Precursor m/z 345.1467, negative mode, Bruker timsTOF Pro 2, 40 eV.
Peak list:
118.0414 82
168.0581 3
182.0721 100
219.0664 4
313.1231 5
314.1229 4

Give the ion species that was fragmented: [M-H]-. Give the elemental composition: C19H18N6O. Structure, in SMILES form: COC1CC(c2nc(-c3cccnc3)c[nH]2)N(c2ncccc2C#N)C1.
